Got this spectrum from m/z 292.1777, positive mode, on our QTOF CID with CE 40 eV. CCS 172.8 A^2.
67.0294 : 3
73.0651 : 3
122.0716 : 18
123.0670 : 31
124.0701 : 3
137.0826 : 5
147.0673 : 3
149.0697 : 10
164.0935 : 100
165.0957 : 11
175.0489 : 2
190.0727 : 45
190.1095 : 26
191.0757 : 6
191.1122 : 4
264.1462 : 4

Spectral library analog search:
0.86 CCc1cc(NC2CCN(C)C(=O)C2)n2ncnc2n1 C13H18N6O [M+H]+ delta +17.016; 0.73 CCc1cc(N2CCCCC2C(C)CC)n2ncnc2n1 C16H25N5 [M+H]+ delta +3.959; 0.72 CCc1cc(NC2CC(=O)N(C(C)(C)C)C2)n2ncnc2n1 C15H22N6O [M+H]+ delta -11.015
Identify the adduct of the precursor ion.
[M+H]+
Formula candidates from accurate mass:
C11H22FN5O3 (-0.8 ppm), C12H26N3O3P (-2.6 ppm), C14H21N5O2 (+3.1 ppm), C9H21F4N5O (+7.6 ppm), C11H25N5O2S (-8.5 ppm); 10 CHNOPSFCl formulas within 10 ppm
What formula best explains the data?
C14H21N5O2
Unsaturation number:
7
Structure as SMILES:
CCOC(=O)C(C)C(C)Nc1cc(CC)nc2ncnn12
